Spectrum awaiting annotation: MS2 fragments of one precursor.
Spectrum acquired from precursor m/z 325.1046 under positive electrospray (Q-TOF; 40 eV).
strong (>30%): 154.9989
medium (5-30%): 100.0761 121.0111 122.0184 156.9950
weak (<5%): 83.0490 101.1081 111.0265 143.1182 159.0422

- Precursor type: [M+H]+
- Empirical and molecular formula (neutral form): C15H20N2O2S2
- Give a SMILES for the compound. CC(=O)N1CCCN(C(=O)C2SCCc3sccc32)CC1
- Compound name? 1-(4-{4H,6H,7H-thieno[3,2-c]thiopyran-4-carbonyl}-1,4-diazepan-1-yl)ethan-1-one
